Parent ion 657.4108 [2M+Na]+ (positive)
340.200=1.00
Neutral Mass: 317.2103
Formula: C18H27N3O2
Fragments: 340.200 C18H27N3NaO2+
Instrument: Bruker timsTOF Pro 2
Collision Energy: 20 eV
Ccs: 255.3
